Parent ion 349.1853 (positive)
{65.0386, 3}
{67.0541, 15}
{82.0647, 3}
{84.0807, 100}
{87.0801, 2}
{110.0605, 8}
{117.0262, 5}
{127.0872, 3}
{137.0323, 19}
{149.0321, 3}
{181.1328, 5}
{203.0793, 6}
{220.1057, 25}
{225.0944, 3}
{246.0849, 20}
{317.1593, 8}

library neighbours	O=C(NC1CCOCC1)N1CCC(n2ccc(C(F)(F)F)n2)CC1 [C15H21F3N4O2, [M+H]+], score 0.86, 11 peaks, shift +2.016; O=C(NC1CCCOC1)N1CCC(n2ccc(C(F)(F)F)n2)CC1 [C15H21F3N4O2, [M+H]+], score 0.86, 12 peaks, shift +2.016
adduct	[M+H]+
formula	C15H23F3N4O2
fragments	246.0849 C10H11F3N3O+; 220.1057 C9H13F3N3+; 84.0807 C5H10N+
diagnostic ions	84.0807 = tetrahydropyridinium (piperidine type)
smiles	CCC(COC)NC(=O)N1CCC(n2ccc(C(F)(F)F)n2)CC1
instrument	Bruker timsTOF Pro 2
collision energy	40 eV
ccs	172.1
